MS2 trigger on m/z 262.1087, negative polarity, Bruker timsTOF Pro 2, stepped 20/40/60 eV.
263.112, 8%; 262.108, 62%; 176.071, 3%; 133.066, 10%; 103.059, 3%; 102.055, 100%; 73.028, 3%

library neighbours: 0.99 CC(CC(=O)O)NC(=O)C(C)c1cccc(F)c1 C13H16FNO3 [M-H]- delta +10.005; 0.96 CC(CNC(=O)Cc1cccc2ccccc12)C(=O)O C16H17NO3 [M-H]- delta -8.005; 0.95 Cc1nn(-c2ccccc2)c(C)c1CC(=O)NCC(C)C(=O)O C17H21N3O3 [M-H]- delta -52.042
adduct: [M-H]-
formula: C14H17NO4
smiles: N(CC(C)C(=O)O)C(=O)C1CCOc2ccccc21
